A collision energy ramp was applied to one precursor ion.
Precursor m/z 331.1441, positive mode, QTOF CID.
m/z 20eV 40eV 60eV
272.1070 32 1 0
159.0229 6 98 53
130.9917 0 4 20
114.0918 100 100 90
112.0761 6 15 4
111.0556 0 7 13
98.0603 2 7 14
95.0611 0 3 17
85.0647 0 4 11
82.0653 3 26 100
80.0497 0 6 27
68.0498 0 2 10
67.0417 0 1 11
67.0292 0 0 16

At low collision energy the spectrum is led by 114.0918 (C6H12NO+); at high energy, 82.0653 (C5H8N+) takes over.
1. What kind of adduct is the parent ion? [M+H]+
2. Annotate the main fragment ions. 272.1070 C11H18N3O3S+; 130.9917 C3H3N2O2S+; 114.0918 C6H12NO+; 112.0761 C6H10NO+; 111.0556 C5H7N2O+; 98.0603 C5H8NO+; 95.0611 C5H7N2+; 85.0647 C5H9O+
3. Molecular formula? C13H22N4O4S
4. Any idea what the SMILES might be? CCn1cc(S(=O)(=O)N2CCCC2(COC)C(=O)NC)cn1
